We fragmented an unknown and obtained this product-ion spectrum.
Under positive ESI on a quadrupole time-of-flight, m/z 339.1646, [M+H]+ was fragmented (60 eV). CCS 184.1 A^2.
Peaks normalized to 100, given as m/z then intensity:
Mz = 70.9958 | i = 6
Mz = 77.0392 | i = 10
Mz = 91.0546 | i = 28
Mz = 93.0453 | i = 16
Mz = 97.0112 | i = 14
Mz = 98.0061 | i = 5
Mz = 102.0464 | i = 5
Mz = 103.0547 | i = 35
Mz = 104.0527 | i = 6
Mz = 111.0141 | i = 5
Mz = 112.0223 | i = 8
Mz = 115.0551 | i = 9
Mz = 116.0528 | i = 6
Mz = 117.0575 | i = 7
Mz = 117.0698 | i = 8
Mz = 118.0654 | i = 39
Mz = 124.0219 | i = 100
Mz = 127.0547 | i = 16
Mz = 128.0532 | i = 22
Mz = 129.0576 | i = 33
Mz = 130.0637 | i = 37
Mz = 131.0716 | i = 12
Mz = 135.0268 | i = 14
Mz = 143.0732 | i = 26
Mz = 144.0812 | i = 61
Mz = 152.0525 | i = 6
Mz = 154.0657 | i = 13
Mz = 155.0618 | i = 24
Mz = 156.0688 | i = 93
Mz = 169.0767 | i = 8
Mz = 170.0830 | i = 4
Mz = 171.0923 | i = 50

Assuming [M+H]+, what neutral mass results? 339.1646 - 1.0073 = 338.1573 Da.
The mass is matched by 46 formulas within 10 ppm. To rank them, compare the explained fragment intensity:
C16H23FN4OS -1.0 ppm, 93%
C19H22N4S +2.4 ppm, 93%
C18H27ClN2S -3.0 ppm, 90%
C9H20F2N10S +3.6 ppm, 89%
C16H26N4S2 -7.6 ppm, 87%
Tie-break: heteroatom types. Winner C19H22N4S (+2.4 ppm, RDBE 11); runner-up C16H23FN4OS needs more element kinds.
Diagnostic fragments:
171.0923 C11H11N2+, loss of C8H12N2S
156.0688 C10H8N2+, loss of C9H15N2S
130.0637 C9H8N+, loss of C10H15N3S
124.0219 C6H6NS+, loss of C13H17N3
118.0654 C8H8N+, loss of C11H15N3S
Substructures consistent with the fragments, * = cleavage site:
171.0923 *C(C)c1ccccc1-n1cccn1
156.0688 *C(*)c1ccccc1-n1cccn1
130.0637 *CNC(C)c1ccccc1*
118.0654 *NC(C)c1ccccc1*
So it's CC(NCc1cnc(C2CCC2)s1)c1ccccc1-n1cccn1, which fits C19H22N4S.
